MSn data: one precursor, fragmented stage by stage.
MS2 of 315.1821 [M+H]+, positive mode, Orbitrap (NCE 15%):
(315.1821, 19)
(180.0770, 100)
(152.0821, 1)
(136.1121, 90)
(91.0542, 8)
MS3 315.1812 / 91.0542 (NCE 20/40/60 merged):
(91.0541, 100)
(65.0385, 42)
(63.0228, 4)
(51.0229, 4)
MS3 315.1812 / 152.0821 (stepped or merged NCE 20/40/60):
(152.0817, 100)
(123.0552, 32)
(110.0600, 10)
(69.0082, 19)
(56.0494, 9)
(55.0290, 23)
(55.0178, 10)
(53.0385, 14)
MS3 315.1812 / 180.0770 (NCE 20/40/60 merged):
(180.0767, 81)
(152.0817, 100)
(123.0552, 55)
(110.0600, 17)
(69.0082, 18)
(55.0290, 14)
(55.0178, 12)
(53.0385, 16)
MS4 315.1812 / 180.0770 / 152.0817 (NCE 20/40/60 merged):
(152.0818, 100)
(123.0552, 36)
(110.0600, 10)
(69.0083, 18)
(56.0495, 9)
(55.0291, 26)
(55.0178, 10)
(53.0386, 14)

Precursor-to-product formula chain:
C17H23N4O2+, minus C10H16N4O2 gives C7H7+
C17H23N4O2+, minus C10H13NO gives C7H10N3O+
C17H23N4O2+, minus C9H13N gives C8H10N3O2+, minus CO gives C7H10N3O+
{"formula": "C17H22N4O2", "smiles": "CCc1cc(=O)n(CC(=O)N(CC)Cc2ccccc2)c(N)n1"}
